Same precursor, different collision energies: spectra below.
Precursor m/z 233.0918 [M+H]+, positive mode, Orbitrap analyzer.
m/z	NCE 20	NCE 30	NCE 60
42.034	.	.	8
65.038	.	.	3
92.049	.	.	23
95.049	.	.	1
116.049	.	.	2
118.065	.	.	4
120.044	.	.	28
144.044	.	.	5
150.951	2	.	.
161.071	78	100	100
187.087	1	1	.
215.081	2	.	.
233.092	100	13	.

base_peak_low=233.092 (C12H13N2O3+); base_peak_high=161.071 (C9H9N2O+)
Question: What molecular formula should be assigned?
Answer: C12H12N2O3
Question: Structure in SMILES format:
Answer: OC(=O)C(C)n1c(C)nc2ccccc2c1=O
Question: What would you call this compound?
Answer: 2-(2-methyl-4-oxoquinazolin-3(4H)-yl)propanoic acid
